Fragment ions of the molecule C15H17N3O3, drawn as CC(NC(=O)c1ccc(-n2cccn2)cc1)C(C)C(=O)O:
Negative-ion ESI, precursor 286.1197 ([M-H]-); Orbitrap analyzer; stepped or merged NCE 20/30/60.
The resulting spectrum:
**Small (up to 5%)** 143.0610
**Medium (5 to 30%)** 73.0290
**Large (over 30%)** 41.9981, 186.0666, 286.1191
